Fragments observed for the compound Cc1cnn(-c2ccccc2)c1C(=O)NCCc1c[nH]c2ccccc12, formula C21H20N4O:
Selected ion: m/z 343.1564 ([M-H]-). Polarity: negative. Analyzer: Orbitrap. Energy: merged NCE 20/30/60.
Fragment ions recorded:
41.998[58] = CNO-, 64.019[12] = C4H2N-, 81.045[2] = C4H5N2-, 92.050[24], 116.050[4] = C8H6N-, 157.076[63] = C10H9N2-, 159.091[6] = C10H11N2-, 200.081[39] = C11H10N3O-, 343.154[100] = C21H19N4O-
